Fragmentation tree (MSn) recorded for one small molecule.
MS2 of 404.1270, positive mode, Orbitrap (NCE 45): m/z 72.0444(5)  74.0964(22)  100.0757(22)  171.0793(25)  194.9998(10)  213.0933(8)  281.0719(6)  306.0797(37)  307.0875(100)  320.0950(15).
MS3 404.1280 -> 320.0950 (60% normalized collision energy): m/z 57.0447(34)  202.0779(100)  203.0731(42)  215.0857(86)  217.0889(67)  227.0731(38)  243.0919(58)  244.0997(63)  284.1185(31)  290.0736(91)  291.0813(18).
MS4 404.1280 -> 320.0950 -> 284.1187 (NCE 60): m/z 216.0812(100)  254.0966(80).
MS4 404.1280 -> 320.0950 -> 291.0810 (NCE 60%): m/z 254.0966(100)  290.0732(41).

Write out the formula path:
C22H19ClN5O+ -(C3H4N2O)-> C19H15ClN3+ -(ClH)-> C19H14N3+
C22H19ClN5O+ -(C3H4N2O)-> C19H15ClN3+ -(HN2)-> C19H14ClN+
1. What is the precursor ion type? [M+H]+
2. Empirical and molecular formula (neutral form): C22H18ClN5O
3. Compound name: BET-BAY 002
4. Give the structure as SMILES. c1(C)nnc(CC2C=C(c3ccc(Cl)cc3)c3ccccc3-n3c(C)nnc32)o1
